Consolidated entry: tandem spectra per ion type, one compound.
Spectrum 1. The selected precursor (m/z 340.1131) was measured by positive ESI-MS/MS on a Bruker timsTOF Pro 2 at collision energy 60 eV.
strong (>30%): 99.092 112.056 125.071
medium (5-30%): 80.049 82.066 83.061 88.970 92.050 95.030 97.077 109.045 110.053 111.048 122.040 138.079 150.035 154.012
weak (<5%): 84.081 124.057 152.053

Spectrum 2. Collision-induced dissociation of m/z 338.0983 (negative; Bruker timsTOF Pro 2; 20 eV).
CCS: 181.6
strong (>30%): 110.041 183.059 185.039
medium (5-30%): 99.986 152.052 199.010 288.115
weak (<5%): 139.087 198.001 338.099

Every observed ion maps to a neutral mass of 339.1058 from 340.1131 as [M+H]+; 339.1056 from 338.0983 as [M-H]-.
Provide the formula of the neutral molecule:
C15H18FN3O3S
Fragment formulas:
from the [M-H]- precursor, 185.039 C7H9N2O2S-; 183.059 C8H11N2OS-; 152.052 C8H7FNO-; 110.041 C6H5FN-; 99.986 C3H2NOS-
Suggested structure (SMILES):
CC(C)Cc1noc(CS(=O)CC(=O)Nc2cccc(F)c2)n1
